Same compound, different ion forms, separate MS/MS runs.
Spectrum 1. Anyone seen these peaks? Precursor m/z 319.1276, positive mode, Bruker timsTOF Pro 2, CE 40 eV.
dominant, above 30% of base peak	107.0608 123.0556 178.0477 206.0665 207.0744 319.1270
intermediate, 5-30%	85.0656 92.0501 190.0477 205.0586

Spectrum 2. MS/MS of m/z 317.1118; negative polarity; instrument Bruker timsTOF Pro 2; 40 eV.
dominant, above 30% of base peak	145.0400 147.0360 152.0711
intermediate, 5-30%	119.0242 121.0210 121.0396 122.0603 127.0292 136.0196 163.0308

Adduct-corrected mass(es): 318.1203 from 319.1276 as [M+H]+, 318.1191 from 317.1118 as [M-H]-.
formula	C14H17F3N2O3
fragments	from the [M+H]+ precursor, 207.0744 C8H10F3N2O+; 206.0665 C8H9F3N2O+; 178.0477 C7H7F3NO+; 123.0556 C6H7N2O+; 107.0608 C6H7N2+
smiles	O=C(NCc1ccncc1OCC(F)(F)F)C1CCCOC1
